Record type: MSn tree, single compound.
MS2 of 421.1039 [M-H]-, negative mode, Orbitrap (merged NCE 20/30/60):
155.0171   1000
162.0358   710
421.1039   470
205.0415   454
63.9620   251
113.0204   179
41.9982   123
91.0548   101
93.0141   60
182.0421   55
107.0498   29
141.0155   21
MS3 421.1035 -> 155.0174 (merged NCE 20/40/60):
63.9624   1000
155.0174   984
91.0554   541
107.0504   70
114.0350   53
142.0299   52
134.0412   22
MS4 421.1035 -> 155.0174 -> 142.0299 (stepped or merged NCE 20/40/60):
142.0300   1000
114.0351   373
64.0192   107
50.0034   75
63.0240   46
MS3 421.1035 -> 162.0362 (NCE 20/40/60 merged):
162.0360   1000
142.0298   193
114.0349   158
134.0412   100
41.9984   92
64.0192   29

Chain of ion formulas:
C20H19F2N2O4S- -(C13H12F2N2O2)-> C7H7O2S-
C20H19F2N2O4S- -(C11H14FNO3S)-> C9H5FNO-
{"formula": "C20H20F2N2O4S", "smiles": "Cc1ccc(S(=O)(=O)CCCN2C(=O)NC(C)(c3ccc(F)cc3F)C2=O)cc1", "name": "5-(2,4-difluorophenyl)-5-methyl-3-[3-(4-methylbenzenesulfonyl)propyl]imidazolidine-2,4-dione"}
